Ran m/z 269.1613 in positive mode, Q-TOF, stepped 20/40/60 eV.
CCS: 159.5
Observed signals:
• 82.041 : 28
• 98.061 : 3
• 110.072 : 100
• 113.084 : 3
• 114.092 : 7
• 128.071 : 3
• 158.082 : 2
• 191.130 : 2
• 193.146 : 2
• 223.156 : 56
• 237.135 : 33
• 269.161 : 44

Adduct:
[M+H]+
What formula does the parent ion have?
C12H21N4O3+
Can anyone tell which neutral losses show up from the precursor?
CH4O (methanol) to 237.135; CH2O2 (formic acid (or H2O + CO)) to 223.156
Identify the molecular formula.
C12H20N4O3
Calc. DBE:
5
Deduced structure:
CCn1ncc(CN2CCCC2(COC)C(=O)O)n1
Molecule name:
1-[(2-ethyl-2H-1,2,3-triazol-4-yl)methyl]-2-(methoxymethyl)pyrrolidine-2-carboxylic acid
